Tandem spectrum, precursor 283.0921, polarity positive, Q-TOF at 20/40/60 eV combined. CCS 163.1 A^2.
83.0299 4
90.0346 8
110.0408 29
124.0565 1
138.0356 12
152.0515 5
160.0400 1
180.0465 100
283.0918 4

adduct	[M+H]+
formula	C13H15FN2O2S
fragments	180.0465 C9H7FNO2+, 138.0356 C7H5FNO+, 110.0408 C6H5FN+
smiles	CC(=O)Nc1cc(C(=O)N2CCSCC2)ccc1F
